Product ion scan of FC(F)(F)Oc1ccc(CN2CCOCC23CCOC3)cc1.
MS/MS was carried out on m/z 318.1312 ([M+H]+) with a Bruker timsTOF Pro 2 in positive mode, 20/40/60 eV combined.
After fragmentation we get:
strong (>30%): 175.0373 [C8H6F3O+]
medium (5-30%): 318.1316 [C15H19F3NO3+] 109.0455 68.9950 [CF3+]
weak (<5%): 83.0295
CCS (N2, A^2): 169.1
